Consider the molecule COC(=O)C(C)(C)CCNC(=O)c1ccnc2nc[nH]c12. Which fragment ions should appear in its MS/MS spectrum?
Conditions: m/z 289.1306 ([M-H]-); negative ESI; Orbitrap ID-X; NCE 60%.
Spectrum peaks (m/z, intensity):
high: m/z 118.0405 [C6H4N3-]
mid: m/z 143.0356 [C7H3N4-],112.0763 [C6H10NO-],41.9980 [CNO-],91.0295,117.0326 [C6H3N3-]
low: m/z 93.0340 [C6H5O-],257.1034 [C13H13N4O2-],146.0363
